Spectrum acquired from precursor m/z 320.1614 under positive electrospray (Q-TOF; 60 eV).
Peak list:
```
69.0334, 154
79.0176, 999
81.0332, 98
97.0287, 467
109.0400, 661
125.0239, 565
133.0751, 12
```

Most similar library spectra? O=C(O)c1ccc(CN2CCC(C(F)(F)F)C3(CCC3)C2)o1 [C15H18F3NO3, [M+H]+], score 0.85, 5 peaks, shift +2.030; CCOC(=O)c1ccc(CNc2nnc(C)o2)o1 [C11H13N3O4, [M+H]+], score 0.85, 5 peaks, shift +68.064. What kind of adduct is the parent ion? [M+H]+. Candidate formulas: C16H27ClFNS (+1.4 ppm), C16H21N3O4 (+2.9 ppm), C14H18FN7O (-4.9 ppm); 31 CHNOPSFCl formulas within 10 ppm. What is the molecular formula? C16H21N3O4. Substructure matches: carboxylic acid; amide; furan; pyrazole. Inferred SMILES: Cc1cc(C(=O)N(C)Cc2ccc(C(=O)O)o2)nn1C(C)(C)C.
